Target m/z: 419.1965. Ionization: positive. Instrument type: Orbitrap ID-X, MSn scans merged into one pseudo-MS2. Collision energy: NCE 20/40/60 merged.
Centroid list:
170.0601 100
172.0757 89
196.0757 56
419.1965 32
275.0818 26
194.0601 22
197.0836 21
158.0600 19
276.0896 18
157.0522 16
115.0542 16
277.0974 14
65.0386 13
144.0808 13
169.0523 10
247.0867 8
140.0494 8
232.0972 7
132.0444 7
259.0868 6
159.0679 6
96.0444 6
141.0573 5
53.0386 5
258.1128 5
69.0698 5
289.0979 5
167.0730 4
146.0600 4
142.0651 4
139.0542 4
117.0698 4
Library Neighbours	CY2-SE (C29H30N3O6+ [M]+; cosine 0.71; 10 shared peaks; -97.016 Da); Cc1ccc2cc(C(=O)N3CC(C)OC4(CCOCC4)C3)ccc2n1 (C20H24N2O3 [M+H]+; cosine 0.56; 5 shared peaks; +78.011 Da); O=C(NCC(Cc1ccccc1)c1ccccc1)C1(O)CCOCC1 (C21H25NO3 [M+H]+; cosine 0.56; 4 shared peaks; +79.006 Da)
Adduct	[M+H]+
Formula	C25H26N2O4
Precursor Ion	C25H27N2O4+
Fragments	196.0757 C13H10NO+, 172.0757 C11H10NO+, 170.0601 C11H8NO+
Rdbe	14
Name	CY2
Smiles	CCN1C(=CC=Cc2oc3ccccc3[n+]2CCCCCC(=O)[O-])Oc2ccccc21
